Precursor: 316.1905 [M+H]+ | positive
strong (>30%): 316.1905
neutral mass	315.1834
formula	C19H25NO3
instrument	Orbitrap ID-X
collision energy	NCE 20
